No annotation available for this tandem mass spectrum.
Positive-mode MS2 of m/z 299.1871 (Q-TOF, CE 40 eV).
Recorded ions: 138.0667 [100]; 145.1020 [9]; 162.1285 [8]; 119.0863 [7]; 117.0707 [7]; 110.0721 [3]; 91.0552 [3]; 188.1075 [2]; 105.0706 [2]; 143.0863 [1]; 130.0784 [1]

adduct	[M+H]+
formula	C17H22N4O
smiles	c12ccccc1CCN(C(=O)Nc1cc(C)nn1C)CCC2
